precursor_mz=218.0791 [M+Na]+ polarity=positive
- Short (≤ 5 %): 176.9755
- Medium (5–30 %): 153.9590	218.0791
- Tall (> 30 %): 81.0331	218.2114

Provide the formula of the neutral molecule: C10H13NO3. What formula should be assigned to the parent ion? C10H13NNaO3+. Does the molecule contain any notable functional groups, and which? carboxylic acid. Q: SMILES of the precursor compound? O=C(O)c1coc(C2CCCCC2)n1. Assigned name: 2-Cyclohexyl-oxazole-4-carboxylic acid. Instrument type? Orbitrap ID-X. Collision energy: 20% (normalized).
